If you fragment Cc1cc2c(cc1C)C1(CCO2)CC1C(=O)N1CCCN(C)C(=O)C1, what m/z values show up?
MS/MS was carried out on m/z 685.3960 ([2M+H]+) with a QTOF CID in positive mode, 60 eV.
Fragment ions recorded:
m=215.1067 h=100; m=187.1137 h=27 = C13H15O+; m=129.1038 h=24 = C6H13N2O+; m=101.1080 h=15 = C5H13N2+; m=201.0912 h=5; m=173.0989 h=5 = C12H13O+; m=116.0642 h=3 = C9H8+; m=91.0561 h=3 = C7H7+; m=182.1183 h=2; m=199.1072 h=2; m=159.0802 h=2; m=173.0917 h=2; m=88.0766 h=2 = C4H10NO+
Collision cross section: 262.2
